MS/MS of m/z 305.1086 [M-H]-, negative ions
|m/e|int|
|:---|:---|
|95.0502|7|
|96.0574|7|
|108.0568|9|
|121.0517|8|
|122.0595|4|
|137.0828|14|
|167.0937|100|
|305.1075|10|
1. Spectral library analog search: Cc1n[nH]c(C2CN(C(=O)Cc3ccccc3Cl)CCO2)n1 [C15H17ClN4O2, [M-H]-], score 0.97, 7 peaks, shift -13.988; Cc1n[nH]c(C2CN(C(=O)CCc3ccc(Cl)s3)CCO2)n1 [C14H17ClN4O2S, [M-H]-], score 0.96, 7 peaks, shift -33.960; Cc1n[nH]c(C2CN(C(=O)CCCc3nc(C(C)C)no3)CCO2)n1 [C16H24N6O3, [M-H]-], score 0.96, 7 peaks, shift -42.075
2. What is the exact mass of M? 306.1150
3. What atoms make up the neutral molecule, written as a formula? C14H18N4O2S
4. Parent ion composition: C14H17N4O2S-
5. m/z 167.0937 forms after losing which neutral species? C7H6OS
6. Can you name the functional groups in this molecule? amide; morpholine; thiophene
7. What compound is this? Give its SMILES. Cc1n[nH]c(C2CN(C(=O)CCc3cccs3)CCO2)n1
8. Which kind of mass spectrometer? Bruker timsTOF Pro 2
9. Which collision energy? 20/40/60 eV combined
10. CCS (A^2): 172.0
